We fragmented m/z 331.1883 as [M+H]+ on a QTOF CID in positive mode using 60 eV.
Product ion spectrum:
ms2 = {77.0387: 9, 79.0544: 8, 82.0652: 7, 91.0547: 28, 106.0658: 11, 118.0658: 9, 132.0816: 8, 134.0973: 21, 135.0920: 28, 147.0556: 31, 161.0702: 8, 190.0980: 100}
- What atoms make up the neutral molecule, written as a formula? C16H22N6O2
- Detected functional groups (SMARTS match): amide, tertiary amine, piperidine, pyrazole
- Please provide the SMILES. NC(=O)c1cc(C2CCCN(Cc3nnc(C4CCC4)o3)C2)n[nH]1
